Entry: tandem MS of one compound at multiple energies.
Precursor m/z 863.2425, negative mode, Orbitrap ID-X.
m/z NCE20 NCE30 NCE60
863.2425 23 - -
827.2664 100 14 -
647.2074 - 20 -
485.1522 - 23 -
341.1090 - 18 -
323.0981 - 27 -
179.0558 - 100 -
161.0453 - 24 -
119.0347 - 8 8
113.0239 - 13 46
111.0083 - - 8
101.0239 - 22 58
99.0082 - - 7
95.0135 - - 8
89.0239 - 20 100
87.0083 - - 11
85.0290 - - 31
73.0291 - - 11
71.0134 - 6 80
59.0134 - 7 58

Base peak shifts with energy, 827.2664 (C30H51O26-) first, then 89.0239 (C3H5O3-) at the top of the ramp.
What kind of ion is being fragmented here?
[M+Cl]-
Peak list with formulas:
827.2664 C30H51O26-, 341.1090 C12H21O11-, 323.0981 C12H19O10-, 179.0558 C6H11O6-, 161.0453 C6H9O5-, 113.0239 C5H5O3-, 101.0239 C4H5O3-, 89.0239 C3H5O3-
Formula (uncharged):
C30H52O26
Compound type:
Carbohydrates and carbohydrate conjugates
NP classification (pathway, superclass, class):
Carbohydrates / Saccharides
Molecular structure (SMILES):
OCC1OC(OC2(COC3(COC4(COC5(CO)OC(CO)C(O)C5O)OC(CO)C(O)C4O)OC(CO)C(O)C3O)OC(CO)C(O)C2O)C(O)C(O)C1O
Identity:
1F-Fructofuranosylnystose
